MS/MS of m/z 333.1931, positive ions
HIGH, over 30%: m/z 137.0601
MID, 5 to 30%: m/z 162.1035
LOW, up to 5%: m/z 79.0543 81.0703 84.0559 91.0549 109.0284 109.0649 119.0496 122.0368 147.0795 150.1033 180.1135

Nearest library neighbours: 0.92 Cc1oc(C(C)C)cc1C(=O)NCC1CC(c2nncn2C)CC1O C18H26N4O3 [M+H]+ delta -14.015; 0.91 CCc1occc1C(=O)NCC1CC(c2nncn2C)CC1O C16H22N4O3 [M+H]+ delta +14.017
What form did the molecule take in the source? [M+H]+
Formula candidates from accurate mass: C15H29N2O4P (-2.0 ppm), C17H24N4O3 (+3.0 ppm), C12H24F4N4O2 (+6.9 ppm), C14H25F5N2O (-8.7 ppm); 24 CHNOPSFCl formulas within 10 ppm
Which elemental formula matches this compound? C17H24N4O3
Which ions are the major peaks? 162.1035 C9H12N3+, 137.0601 C8H9O2+, 109.0649 C7H9O+, 81.0703 C6H9+, 79.0543 C6H7+
Molecular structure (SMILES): CC(C)c1occc1C(=O)NCC1CC(c2nncn2C)CC1O
Instrument: Bruker timsTOF Pro 2
Which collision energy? 40 eV
Collision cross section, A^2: 181.3
